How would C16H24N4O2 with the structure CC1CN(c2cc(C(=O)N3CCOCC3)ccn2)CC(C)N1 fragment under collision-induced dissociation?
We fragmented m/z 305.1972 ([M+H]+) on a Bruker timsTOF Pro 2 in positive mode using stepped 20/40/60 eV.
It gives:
94.053  2.4
118.055  5.3
119.061  3.3
121.040  2.6
133.076  10.0
134.084  7.2
135.092  8.3
161.071  9.9
163.087  8.3
191.082  2.4
208.109  2.5
232.109  5.8
246.124  2.5
248.140  100.0
288.171  11.3
305.198  99.4
CCS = 181.3
